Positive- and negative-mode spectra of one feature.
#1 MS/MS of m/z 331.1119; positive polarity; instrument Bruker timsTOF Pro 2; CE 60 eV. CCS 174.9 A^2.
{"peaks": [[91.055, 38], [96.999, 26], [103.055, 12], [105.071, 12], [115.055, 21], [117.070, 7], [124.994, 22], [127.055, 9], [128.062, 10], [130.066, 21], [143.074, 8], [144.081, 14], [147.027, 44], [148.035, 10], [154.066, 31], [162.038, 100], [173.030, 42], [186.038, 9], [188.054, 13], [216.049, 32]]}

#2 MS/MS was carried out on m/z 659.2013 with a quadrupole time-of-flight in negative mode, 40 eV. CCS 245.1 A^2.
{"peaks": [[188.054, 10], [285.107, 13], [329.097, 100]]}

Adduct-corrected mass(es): 330.1046 from 331.1119 as [M+H]+, 330.1043 from 659.2013 as [2M-H]-.
Question: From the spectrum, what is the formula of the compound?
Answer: C17H18N2O3S
Question: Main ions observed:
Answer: from the [M+H]+ precursor, 216.049 C12H10NOS+, 188.054 C11H10NS+, 124.994 C5H3NOS+, 96.999 C4H3NS+, 91.055 C7H7+
Question: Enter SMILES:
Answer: C1C(C(=O)O)CCN1C(=O)c1csc(CCc2ccccc2)n1
